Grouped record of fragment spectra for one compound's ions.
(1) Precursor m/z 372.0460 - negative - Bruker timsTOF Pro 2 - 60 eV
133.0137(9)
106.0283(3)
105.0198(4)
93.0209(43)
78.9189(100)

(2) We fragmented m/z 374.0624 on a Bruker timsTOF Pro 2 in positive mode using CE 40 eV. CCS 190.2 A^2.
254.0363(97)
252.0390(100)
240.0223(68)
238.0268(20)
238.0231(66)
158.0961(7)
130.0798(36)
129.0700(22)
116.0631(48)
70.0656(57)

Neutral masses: 373.0533 from 372.0460 as [M-H]-, 373.0551 from 374.0624 as [M+H]+.
- Elemental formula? C16H16BrN5O
- What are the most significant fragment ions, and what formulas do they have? from the [M-H]- precursor, 133.0137 C5HN4O-, 105.0198 C4HN4-, 93.0209 C3HN4-, 78.9189 Br-
- What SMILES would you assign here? N#Cc1ncn(CC(=O)N2CCC(c3ccccc3Br)CC2)n1
- Library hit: 1-{2-[4-(2-bromophenyl)piperidin-1-yl]-2-oxoethyl}-1H-1,2,4-triazole-3-carbonitrile
